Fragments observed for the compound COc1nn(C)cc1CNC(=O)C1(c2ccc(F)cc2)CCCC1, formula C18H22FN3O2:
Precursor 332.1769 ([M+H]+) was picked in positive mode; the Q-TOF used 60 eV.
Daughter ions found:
# strong, 30-100%
125.071 113.072 109.045
# medium, 5-30%
98.048 97.077
# weak, 0-5%
84.045 82.042 68.050
Collision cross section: 177.9
